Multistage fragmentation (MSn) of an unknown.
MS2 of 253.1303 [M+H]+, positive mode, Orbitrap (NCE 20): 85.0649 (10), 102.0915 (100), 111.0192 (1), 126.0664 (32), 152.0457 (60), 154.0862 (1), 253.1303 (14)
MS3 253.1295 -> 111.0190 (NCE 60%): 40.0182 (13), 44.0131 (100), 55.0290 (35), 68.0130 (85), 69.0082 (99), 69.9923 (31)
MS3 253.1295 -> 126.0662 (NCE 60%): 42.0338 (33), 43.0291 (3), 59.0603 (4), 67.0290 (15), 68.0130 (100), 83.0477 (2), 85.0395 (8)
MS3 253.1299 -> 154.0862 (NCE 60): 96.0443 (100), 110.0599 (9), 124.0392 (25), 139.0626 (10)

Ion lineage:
C11H17N4O3+ -(C6H9NO2)-> C5H8N3O+
What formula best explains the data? C11H16N4O3
Exam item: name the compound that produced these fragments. 1-(6-methoxypyrimidin-4-yl)-3-[(oxolan-2-yl)methyl]urea
What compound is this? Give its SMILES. COc1cc(NC(=O)NCC2CCCO2)ncn1
